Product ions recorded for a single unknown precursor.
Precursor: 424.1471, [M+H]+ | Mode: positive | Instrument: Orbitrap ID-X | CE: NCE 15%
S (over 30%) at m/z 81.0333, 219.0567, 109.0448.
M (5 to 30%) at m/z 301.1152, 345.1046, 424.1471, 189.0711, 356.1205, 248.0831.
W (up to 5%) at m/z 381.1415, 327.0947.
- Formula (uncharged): C23H19F2N3O3
- Annotated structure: O=C(NCc1ccco1)c1cn(Cc2ccc(F)cc2)nc1OCc1ccc(F)cc1
